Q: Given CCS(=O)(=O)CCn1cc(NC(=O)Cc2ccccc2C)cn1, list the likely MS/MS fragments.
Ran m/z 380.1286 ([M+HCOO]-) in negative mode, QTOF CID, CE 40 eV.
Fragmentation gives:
108.020	100
214.100	48
105.071	15
131.051	4
CCS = 258.3
